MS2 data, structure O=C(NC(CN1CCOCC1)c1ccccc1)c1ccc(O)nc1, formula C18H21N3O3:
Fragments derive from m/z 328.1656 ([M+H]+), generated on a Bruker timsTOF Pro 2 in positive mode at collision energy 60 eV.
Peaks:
122.0245  100 = C6H4NO2+
94.0297  44 = C5H4NO+
103.0552  30 = C8H7+
120.0816  20 = C8H10N+
91.0553  19 = C7H7+
105.0708  14 = C8H9+
77.0399  14 = C6H5+
130.0663  11 = C9H8N+
128.0624  7 = C10H8+
115.0552  6 = C9H7+
144.0815  6 = C10H10N+
117.0705  6 = C9H9+
